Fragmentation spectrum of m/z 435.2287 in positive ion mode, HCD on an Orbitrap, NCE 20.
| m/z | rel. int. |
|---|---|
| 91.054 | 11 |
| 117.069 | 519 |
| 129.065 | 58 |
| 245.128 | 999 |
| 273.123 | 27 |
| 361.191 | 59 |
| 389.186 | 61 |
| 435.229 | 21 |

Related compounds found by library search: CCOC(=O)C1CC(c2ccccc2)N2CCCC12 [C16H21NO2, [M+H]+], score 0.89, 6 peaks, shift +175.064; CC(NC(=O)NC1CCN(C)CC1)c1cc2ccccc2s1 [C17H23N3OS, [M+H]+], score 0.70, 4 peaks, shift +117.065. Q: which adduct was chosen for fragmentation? [M+H-H2O]+. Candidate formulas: C19H38ClN4O4P (+0.2 ppm), C26H32N2O5 (+1.9 ppm), C16H30F6N6O2 (-3.2 ppm), C29H37ClS (+3.4 ppm), C16H31ClF2N10O (-4.2 ppm); 67 CHNOPSFCl formulas within 5 ppm. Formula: C26H32N2O5. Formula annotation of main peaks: 389.186 C24H25N2O3+; 245.128 C14H17N2O2+; 117.069 C9H9+. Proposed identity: Delapril. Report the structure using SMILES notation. CCOC(=O)C(CCc1ccccc1)NC(C)C(=O)N(CC(=O)O)C1Cc2ccccc2C1.
